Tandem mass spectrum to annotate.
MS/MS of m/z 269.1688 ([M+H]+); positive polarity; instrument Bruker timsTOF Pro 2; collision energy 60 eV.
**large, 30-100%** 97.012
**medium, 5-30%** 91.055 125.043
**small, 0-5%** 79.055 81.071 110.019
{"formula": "C14H24N2OS", "rdbe": "4", "smiles": "CCC(CC)(CN)C(=O)NC(C)Cc1cccs1", "name": "2-(aminomethyl)-2-ethyl-N-[1-(thiophen-2-yl)propan-2-yl]butanamide"}
